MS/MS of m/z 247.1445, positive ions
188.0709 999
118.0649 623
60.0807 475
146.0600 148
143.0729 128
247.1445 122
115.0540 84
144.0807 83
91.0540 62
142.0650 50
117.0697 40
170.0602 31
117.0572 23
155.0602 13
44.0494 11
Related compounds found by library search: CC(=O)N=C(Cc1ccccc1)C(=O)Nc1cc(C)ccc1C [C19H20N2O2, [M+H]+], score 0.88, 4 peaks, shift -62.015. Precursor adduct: [M]+. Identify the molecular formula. C14H19N2O2+. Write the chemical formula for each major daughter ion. 188.0709 C11H10NO2+; 118.0649 C8H8N+; 60.0807 C3H10N+. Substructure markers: 60.0807 = protonated trimethylamine. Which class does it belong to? Carboxylic acids and derivatives / Amino acids, peptides, and analogues. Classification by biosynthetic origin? Alkaloids / Tryptophan alkaloids. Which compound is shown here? Hypaphorine. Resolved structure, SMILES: C[N+](C)(C)C(Cc1c[nH]c2ccccc12)C(=O)O. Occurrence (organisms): Erythrina suberosa, Pisolithus tinctorius and 11 more. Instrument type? Orbitrap ID-X. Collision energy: stepped or merged NCE 15/20/60.
